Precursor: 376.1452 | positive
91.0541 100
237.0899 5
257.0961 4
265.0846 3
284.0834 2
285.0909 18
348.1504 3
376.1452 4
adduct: [M+H]+
neutral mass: 375.1383
candidate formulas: C22H18FN3O2 (-1.0 ppm), C10H27ClN7O2PS (+1.6 ppm), C25H17N3O (+2.0 ppm), C17H21F4N3S (-3.5 ppm); 48 CHNOPSFCl formulas within 5 ppm
formula: C22H18FN3O2
fragments: 91.0541 C7H7+
class: Diazanaphthalenes / Benzodiazines
smiles: Cc1cc(F)c(Nc2ncnc3cc(OCc4ccccc4)ccc23)cc1O
instrument: Orbitrap ID-X
collision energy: NCE 45
